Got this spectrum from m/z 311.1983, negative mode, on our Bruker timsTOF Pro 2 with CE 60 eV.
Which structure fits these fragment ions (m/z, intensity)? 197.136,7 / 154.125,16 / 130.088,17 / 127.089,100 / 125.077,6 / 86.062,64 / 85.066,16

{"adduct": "[M-H]-", "formula": "C16H28N2O4", "groups": "carboxylic acid, amide, piperidine", "smiles": "CCC(C)(CC(=O)O)NC(=O)C1CCN(C(=O)C(C)C)CC1", "name": "3-methyl-3-{[1-(2-methylpropanoyl)piperidin-4-yl]formamido}pentanoic acid"}
